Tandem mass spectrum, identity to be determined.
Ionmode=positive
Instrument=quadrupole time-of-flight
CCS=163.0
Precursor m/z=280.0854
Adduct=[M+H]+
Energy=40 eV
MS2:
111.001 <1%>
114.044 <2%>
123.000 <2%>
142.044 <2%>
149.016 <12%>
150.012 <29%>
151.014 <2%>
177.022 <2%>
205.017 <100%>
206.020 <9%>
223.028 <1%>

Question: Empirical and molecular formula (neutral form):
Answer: C13H14ClN3O2
Question: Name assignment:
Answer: 5-(2-chlorophenyl)-N-(2-hydroxyethyl)-N-methyl-1H-pyrazole-3-carboxamide
Question: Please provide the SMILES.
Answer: CN(CCO)C(=O)c1cc(-c2ccccc2Cl)[nH]n1
